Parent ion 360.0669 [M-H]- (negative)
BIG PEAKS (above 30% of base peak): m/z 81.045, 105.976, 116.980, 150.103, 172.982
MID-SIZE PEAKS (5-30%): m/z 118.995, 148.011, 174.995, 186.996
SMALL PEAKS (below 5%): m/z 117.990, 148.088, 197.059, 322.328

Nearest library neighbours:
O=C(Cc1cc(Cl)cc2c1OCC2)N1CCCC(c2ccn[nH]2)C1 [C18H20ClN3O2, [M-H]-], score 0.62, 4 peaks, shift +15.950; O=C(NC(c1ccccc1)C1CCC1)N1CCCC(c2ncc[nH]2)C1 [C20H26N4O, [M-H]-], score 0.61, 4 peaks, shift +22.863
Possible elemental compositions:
C15H21FNO2PS2 (+1.8 ppm), C9H18ClF2N7S2 (+5.6 ppm), C13H13F2N3O7 (+5.6 ppm), C16H16ClN5OS (-6.2 ppm), C10H17ClF5NO5 (+7.3 ppm); 115 CHNOPSFCl formulas within 10 ppm
Suggest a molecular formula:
C16H16ClN5OS
Write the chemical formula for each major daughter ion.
150.103 C8H12N3-, 148.088 C8H10N3-, 81.045 C4H5N2-
Give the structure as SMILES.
O=C(c1c[nH]nc1-c1ccc(Cl)s1)N1CCCC(c2ccn[nH]2)C1
Which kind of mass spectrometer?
Bruker timsTOF Pro 2
Which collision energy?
60 eV
Collision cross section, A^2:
193.3
